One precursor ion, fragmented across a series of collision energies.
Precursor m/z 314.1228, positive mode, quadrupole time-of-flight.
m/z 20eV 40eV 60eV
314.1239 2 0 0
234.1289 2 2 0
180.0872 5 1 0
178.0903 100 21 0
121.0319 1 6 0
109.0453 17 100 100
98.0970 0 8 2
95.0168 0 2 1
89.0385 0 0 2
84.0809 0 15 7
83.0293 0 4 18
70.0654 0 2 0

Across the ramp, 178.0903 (C7H16NO2S+) is the base peak at the low end and 109.0453 (C7H6F+) at the high end.
Adduct: [M+H]+
Formula: C15H20FNO3S
Smiles: c1(CC(=O)N(C(C)CS(C)(=O)=O)C2CC2)cccc(F)c1
Name: N-cyclopropyl-2-(3-fluorophenyl)-N-(1-methanesulfonylpropan-2-yl)acetamide
